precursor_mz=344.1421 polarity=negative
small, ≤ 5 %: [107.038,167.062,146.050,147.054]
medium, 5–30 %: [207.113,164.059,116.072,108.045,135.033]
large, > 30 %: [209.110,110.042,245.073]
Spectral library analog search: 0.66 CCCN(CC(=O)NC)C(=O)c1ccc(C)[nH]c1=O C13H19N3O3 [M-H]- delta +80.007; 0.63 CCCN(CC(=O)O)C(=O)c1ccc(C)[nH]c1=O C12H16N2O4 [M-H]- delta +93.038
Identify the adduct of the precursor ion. [M-H]-
Formulas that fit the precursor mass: C18H20FN3O3 (+1.5 ppm), C26H19N (-6.9 ppm), C12H29Cl2N5S (-7.8 ppm); 59 CHNOPSFCl formulas within 10 ppm
MolecularFormula: C18H20FN3O3
Annotate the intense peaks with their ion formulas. 209.110 C11H14FN2O-, 207.113 C11H15N2O2-, 164.059 C8H8N2O2-, 110.042 C6H5FN-, 108.045 C6H6NO-
Any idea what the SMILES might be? Cc1ccc(C(=O)N(CC(=O)Nc2ccc(F)cc2)C(C)C)c(=O)[nH]1
Which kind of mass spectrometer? Bruker timsTOF Pro 2
Which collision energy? 40 eV
CCS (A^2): 182.2
